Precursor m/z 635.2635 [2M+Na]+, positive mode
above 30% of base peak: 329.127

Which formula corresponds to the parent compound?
C19H18N2O2
Annotate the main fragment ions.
329.127 C19H18N2NaO2+
How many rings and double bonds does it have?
12
Instrument:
Bruker timsTOF Pro 2
Which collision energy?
stepped 20/40/60 eV
CCS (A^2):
248.3
